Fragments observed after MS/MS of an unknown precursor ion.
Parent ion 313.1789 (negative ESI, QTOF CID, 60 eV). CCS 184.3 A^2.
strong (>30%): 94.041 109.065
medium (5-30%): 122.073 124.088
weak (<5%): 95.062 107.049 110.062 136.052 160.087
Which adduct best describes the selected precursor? [M-H]-
What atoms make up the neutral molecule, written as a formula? C16H22N6O
Canonical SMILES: CCc1cc(NC(=O)C2CCN(c3cnccn3)CC2)n(C)n1
